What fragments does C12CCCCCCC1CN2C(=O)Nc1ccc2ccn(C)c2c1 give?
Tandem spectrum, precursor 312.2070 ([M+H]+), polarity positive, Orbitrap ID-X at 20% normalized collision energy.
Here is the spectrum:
81.0698 4 C6H9+
123.1167 3 C9H15+
140.1434 17 C9H18N+
162.1278 2
173.0710 35 C10H9N2O+
202.0974 100 C11H12N3O+
312.2070 28 C19H26N3O+
